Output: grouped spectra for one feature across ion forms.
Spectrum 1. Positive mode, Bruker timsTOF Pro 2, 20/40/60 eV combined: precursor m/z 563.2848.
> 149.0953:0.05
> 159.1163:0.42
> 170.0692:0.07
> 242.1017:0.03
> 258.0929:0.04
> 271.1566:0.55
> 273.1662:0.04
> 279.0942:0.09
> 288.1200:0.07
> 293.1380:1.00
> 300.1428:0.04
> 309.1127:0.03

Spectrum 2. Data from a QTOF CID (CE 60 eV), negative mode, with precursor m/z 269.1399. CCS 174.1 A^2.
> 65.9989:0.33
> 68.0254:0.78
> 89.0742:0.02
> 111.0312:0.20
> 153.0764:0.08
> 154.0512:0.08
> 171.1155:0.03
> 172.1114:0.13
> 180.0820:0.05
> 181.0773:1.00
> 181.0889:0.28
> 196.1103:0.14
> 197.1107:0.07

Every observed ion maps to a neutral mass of 270.1478 from 563.2848 as [2M+Na]+; 270.1472 from 269.1399 as [M-H]-.
Formula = C15H18N4O
Fragments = from the [2M+Na]+ precursor, 293.1380 C15H18N4NaO+, 159.1163 C12H15+
Smiles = CC1(C)CCC(NC(=O)c2c[nH]nn2)c2ccccc21
